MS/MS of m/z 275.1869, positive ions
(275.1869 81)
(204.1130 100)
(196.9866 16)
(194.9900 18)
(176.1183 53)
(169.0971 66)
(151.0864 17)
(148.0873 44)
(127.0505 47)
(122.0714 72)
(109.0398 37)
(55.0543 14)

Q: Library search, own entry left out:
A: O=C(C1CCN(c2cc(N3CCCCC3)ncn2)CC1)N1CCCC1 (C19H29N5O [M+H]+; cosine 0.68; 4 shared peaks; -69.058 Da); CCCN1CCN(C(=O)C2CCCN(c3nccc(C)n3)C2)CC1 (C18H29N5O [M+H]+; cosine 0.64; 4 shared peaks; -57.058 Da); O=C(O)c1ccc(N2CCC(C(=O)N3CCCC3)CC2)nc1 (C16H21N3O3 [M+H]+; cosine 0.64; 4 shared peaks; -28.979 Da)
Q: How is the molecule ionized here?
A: [M+H]+
Q: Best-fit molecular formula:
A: C15H22N4O
Q: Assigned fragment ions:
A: 204.1130 C11H14N3O+, 176.1183 C10H14N3+, 151.0864 C8H11N2O+, 148.0873 C8H10N3+, 122.0714 C6H8N3+
Q: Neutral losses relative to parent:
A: C4H9N (pyrrolidine) to 204.1130
Q: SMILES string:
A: Cc1ccnc(N2CCC(C(=O)N3CCCC3)CC2)n1
Q: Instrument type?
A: Orbitrap ID-X
Q: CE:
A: stepped or merged NCE 20/30/60
